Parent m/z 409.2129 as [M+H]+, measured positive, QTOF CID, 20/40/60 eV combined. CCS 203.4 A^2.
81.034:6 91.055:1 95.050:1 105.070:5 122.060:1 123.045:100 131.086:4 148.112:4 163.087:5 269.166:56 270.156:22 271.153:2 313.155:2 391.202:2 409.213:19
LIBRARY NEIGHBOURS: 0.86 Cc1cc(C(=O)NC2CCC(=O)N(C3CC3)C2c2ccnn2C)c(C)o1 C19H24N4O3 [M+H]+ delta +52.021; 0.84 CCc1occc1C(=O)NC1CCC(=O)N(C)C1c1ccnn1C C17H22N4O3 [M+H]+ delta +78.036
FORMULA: C24H28N2O4
FRAGMENTS: 269.166 C17H21N2O+; 163.087 C9H11N2O+; 148.112 C10H14N+; 131.086 C10H11+; 123.045 C7H7O2+; 105.070 C8H9+; 81.034 C5H5O+
SMILES: Cc1cc(C(=O)NCC(NC(=O)c2cc(C)oc2C)C(C)c2ccccc2)c(C)o1
